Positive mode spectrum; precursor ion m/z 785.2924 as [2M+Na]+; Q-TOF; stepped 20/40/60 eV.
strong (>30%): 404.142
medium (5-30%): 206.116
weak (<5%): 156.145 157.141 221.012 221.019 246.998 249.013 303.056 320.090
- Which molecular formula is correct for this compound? C18H24FN3O3S
- Connectivity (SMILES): c1c(F)cc2sc(NC(=O)C(NC3CCOCC3)C(C)C)nc2c1OC
